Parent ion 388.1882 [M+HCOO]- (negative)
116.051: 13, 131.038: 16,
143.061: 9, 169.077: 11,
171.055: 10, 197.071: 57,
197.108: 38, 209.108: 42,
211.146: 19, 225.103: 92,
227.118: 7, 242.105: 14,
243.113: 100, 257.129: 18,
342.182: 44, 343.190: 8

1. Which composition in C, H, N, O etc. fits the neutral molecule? C19H25N3O3
2. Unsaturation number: 9
3. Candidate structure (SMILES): COc1ccc(C#N)cc1CN1CCC(C(O)C(=O)NC2CC2)CC1
4. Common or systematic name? 2-{1-[(5-cyano-2-methoxyphenyl)methyl]piperidin-4-yl}-N-cyclopropyl-2-hydroxyacetamide
5. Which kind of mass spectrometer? Bruker timsTOF Pro 2
6. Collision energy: 40 eV
7. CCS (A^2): 211.0
